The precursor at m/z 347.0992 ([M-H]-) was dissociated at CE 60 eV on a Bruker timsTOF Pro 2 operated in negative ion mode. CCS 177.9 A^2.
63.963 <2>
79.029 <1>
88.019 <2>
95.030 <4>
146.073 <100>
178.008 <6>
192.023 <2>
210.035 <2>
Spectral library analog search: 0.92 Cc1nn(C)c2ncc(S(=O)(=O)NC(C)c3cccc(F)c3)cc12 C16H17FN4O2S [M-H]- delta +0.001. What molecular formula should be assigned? C16H17FN4O2S. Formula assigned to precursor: C16H16FN4O2S-. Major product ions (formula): 178.008 C7H4N3OS-; 146.073 C8H8N3-; 95.030 C6H4F-. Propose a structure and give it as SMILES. Cc1nn(C)c2ncc(S(=O)(=O)NC(C)c3ccc(F)cc3)cc12.
